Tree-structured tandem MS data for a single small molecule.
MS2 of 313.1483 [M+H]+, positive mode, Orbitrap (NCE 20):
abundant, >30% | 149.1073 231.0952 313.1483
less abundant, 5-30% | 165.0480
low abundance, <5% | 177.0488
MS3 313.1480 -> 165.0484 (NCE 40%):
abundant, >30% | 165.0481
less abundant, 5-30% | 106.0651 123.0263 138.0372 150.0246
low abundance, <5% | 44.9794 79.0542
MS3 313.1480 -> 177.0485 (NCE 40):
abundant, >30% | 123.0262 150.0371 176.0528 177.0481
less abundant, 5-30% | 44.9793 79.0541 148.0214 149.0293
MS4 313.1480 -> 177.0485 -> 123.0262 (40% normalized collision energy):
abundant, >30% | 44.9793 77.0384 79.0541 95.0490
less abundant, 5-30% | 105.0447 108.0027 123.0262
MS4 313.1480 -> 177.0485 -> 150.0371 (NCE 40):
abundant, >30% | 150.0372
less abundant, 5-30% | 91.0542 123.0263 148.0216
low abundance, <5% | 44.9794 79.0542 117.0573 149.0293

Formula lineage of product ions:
C17H21N4S+ -(C9H12N2)-> C8H9N2S+
C17H21N4S+ -(C8H12N2)-> C9H9N2S+ -(C2H2N2)-> C7H7S+
C17H21N4S+ -(C8H12N2)-> C9H9N2S+ -(CHN)-> C8H8NS+
1. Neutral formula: C17H20N4S
2. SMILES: Cc1cccc2sc(N3CCCCC3c3cnn(C)c3)nc12
